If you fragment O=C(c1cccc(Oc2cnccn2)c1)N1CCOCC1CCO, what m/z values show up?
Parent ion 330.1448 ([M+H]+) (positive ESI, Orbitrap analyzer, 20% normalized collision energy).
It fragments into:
over 30%: 199.0502 [C11H7N2O2+],114.0912 [C6H12NO+],330.1452 [C17H20N3O4+]
5 to 30%: 86.0599 [C4H8NO+]
up to 5%: 58.0650 [C3H8N+],312.1348 [C17H18N3O3+]
